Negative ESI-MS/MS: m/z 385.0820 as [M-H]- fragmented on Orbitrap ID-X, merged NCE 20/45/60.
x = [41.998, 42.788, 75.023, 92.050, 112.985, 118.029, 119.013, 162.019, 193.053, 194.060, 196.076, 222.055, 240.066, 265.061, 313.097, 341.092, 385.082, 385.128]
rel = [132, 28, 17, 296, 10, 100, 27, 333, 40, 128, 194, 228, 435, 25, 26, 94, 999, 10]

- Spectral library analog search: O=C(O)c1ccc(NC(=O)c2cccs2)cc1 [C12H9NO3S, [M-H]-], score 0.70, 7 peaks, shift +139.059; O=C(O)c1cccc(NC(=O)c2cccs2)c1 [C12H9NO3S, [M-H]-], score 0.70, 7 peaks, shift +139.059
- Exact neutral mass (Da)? 386.0903
- What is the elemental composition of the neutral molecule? C22H14N2O5
- Determine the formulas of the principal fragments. 240.066 C14H10NO3-; 162.019 C8H4NO3-; 92.050 C6H6N-
- What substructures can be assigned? carboxylic acid, amide, imide, benzene ring
- Structure, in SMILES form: O=C(O)c1cccc(NC(=O)c2ccc3c(c2)C(=O)N(c2ccccc2)C3=O)c1
